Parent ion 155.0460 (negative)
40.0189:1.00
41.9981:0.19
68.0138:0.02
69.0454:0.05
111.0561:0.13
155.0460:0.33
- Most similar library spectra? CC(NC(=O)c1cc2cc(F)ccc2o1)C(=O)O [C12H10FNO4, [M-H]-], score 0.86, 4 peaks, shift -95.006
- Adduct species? [M-H]-
- Provide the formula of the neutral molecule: C6H8N2O3
- Formula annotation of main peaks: 111.0561 C5H7N2O-; 69.0454 C3H5N2-; 41.9981 CNO-
- Determine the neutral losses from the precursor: CO2 (carbon dioxide) to 111.0561
- Any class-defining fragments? 41.9981 = cyanate
- Elucidated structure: CCn1[nH]c(C(=O)O)cc1=O
- Instrument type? Orbitrap ID-X
- Collision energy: 15% (normalized)
